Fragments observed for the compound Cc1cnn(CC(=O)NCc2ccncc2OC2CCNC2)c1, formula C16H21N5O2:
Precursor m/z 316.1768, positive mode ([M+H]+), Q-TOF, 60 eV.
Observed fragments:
mz,intensity
175.087,8
123.056,86
122.071,4
120.044,9
108.045,64
106.029,65
96.044,10
95.061,100
94.065,2
83.061,5
81.070,5
80.050,55
79.055,4
78.034,55
70.066,42
68.050,22
Collision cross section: 175.1
